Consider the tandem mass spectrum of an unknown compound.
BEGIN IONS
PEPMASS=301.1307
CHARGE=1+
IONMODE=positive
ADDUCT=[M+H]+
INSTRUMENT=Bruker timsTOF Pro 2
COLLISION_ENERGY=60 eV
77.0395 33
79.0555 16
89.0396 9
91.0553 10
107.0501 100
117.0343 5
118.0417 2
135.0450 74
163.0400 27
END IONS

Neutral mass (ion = [M+H]+): 301.1307 - 1.0073 = 300.1234 Da.
Tolerance 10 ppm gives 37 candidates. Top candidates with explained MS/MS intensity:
C12H17FN4O4 +0.1 ppm, 100%
C13H21N2O4P -1.6 ppm, 100%
C9H18F2N4O5 -3.7 ppm, 100%
C15H16N4O3 +3.9 ppm, 100%
C10H17ClN8O +6.8 ppm, 100%
Parsimony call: C15H16N4O3 (+3.9 ppm, RDBE 10) beats C12H17FN4O4, which covers the fragments equally but needs more heteroatom kinds.
Given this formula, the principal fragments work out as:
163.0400 C9H7O3+, loss of C6H10N4
135.0450 C8H7O2+, loss of C7H10N4O
107.0501 C7H7O+, loss of C8H10N4O2
79.0555 C6H7+, loss of C9H10N4O3
77.0395 C6H5+, loss of C9H12N4O3; phenyl
Everything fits 3-methyl-4-{4H,5H,6H,7H,8H-[1,2,3]triazolo[1,5-a][1,4]diazepine-5-carbonyl}benzoic acid, C15H16N4O3, SMILES Cc1cc(C(=O)O)ccc1C(=O)N1CCCn2nncc2C1.
